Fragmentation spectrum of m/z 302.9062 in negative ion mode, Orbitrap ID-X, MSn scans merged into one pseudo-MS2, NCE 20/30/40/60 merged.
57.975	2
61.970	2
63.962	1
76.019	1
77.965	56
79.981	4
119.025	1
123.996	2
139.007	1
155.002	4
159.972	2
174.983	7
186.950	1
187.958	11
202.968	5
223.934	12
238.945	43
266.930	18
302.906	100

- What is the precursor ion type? [M-H]-
- What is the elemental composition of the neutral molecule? C6H6Cl2N2O4S2
- Which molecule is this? dichlorphenamide
- Can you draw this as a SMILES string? NS(=O)(=O)c1cc(Cl)c(Cl)c(S(N)(=O)=O)c1
